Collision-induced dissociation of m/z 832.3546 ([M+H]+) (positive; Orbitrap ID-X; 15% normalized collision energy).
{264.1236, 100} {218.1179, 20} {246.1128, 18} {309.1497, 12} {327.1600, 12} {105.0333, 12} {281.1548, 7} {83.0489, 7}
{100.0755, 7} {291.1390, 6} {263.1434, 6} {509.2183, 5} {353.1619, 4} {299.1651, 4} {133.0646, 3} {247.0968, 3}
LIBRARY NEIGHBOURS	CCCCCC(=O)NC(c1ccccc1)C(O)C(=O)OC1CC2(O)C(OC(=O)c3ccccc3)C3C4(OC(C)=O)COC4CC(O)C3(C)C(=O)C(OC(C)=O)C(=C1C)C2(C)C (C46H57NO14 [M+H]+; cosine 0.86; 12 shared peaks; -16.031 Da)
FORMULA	C45H53NO14
FRAGMENTS	327.1600 C20H23O4+; 309.1497 C20H21O3+; 264.1236 C14H18NO4+; 246.1128 C14H16NO3+; 218.1179 C13H16NO2+
DIAGNOSTIC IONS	105.0333 = benzoyl
CLASS	Lipids and lipid-like molecules > Prenol lipids > Diterpenoids
GROUPS	ester, amide, ketone, alcohol, benzene ring
NAME	Cephalomannine
SMILES	CC=C(C)C(=O)NC(c1ccccc1)C(O)C(=O)OC1CC2(O)C(OC(=O)c3ccccc3)C3C4(OC(C)=O)COC4CC(O)C3(C)C(=O)C(OC(C)=O)C(=C1C)C2(C)C
MAIN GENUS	Taxus
